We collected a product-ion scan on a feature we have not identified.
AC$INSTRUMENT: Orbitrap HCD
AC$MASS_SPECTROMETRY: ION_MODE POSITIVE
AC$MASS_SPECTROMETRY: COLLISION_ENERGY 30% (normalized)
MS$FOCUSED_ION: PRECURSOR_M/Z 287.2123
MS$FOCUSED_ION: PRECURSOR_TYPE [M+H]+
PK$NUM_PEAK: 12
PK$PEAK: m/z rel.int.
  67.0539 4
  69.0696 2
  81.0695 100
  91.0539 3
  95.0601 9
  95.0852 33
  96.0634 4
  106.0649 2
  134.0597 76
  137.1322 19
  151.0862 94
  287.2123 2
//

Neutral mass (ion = [M+H]+): 287.2123 - 1.0073 = 286.2050 Da.
Against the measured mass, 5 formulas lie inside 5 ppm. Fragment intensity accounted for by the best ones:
C18H26N2O +1.8 ppm, 99%
C15H27FN2O2 -2.2 ppm, 48%
C16H31O2P -4.0 ppm, 46%
In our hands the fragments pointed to C18H26N2O: +1.8 ppm, RDBE 7.
MS2 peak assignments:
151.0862 C8H11N2O+, loss of C10H16
137.1322 C10H17+, loss of C8H10N2O
134.0597 C8H8NO+, loss of C10H19N
95.0852 C7H11+, loss of C11H16N2O
81.0695 C6H9+, loss of C12H18N2O
67.0539 C5H7+, loss of C13H20N2O
Taken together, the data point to NC(=O)c1ccc(CNC2CCCCC23CCCC3)cc1 (C18H26N2O).
